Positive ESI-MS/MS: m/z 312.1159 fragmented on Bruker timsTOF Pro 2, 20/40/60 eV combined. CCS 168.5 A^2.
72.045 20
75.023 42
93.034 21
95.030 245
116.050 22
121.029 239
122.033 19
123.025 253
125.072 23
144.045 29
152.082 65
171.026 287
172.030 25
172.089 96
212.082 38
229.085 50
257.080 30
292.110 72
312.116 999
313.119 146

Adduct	[M+H]+
Candidate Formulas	C14H15F2N3O3 (+1.5 ppm), C11H20Cl2FN5 (+2.1 ppm), C11H19ClF5NO (+3.5 ppm), C18H18NO2P (+3.6 ppm), C14H18FN3O2S (-5.6 ppm); 38 CHNOPSFCl formulas within 10 ppm
Formula	C14H15F2N3O3
Fragments	292.110 C14H15FN3O3+; 171.026 C8H5F2O2+; 95.030 C6H4F+
Groups	amide, methoxy, benzene ring, pyrazole
Smiles	O(C)c1c(NC(=O)c2ccccc2OC(F)F)c(C)nn1C
Name	2-(difluoromethoxy)-N-(5-methoxy-1,3-dimethyl-1H-pyrazol-4-yl)benzamide
